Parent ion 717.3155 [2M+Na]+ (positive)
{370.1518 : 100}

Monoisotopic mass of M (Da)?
347.1634
State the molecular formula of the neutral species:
C21H21N3O2
State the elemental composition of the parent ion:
C42H42N6NaO4+
Which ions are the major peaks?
370.1518 C21H21N3NaO2+
MS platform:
Bruker timsTOF Pro 2
Which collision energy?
stepped 20/40/60 eV
CCS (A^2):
268.3
